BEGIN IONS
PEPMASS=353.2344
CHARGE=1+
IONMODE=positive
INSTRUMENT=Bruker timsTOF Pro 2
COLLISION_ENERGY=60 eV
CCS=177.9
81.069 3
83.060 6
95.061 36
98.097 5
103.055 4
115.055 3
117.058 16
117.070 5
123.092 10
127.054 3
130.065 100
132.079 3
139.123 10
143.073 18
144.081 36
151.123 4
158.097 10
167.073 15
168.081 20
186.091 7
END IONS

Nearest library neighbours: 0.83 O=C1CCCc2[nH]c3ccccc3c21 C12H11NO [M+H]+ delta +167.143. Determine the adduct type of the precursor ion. [M+H]+. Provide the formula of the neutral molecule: C21H28N4O. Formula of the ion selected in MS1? C21H29N4O+. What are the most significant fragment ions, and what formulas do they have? 168.081 C12H10N+; 167.073 C12H9N+; 144.081 C10H10N+; 143.073 C10H9N+; 130.065 C9H8N+; 123.092 C7H11N2+; 117.058 C8H7N+; 95.061 C5H7N2+. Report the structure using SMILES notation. CC(C)C(CNC(=O)CCCc1c[nH]c2ccccc12)c1ccnn1C.
